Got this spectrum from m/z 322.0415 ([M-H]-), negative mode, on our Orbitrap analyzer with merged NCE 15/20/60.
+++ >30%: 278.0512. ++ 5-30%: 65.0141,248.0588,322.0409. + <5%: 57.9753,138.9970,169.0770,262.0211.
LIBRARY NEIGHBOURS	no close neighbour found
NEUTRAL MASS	323.0495
FORMULA	C14H14ClN3O2S
RDBE	9
CLASS	Organosulfur compounds > Thioethers > Aryl thioethers
SMILES	Cc1cccc(Nc2cc(Cl)nc(SCC(=O)O)n2)c1C
NAME	Pirinixic acid
